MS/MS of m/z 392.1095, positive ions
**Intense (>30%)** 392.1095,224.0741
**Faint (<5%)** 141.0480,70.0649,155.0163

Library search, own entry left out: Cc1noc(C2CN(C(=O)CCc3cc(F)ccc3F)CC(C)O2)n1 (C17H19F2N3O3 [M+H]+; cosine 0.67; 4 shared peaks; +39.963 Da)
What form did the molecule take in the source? [M+H]+
Which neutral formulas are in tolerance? C18H21N3O3S2 (-0.5 ppm), C14H18FN3O9 (-1.2 ppm), C16H21ClF2N3O2P (-1.5 ppm); 71 CHNOPSFCl formulas within 5 ppm
Deduce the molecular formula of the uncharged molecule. C18H21N3O3S2
Which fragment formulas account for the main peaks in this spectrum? 224.0741 C11H14NO2S+; 141.0480 C6H9N2S+
Any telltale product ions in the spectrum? 70.0649 = pyrrolinium (proline/pyrrolidine immonium)
What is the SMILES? Cc1ccc(S(=O)(=O)N2CCCC2C(=O)Nc2nc3c(s2)CCC3)cc1
Instrument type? Orbitrap ID-X
CE: 20% (normalized)
